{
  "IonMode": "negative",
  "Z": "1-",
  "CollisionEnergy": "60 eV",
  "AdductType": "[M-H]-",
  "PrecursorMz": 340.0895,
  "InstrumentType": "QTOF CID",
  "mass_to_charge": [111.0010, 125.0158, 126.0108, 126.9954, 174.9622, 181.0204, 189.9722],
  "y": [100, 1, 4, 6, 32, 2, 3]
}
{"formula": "C15H20ClN3O2S", "groups": "sulfonamide; benzene ring; pyrazole; aryl chloride", "smiles": "Cc1nn(C)c(C)c1CC(C)NS(=O)(=O)c1ccc(Cl)cc1"}
